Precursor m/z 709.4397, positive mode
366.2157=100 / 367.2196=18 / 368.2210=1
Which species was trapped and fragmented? [2M+Na]+. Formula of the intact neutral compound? C20H29N3O2. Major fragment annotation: 366.2157 C20H29N3NaO2+. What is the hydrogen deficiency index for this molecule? 8. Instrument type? Bruker timsTOF Pro 2. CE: 40 eV. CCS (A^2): 259.5.
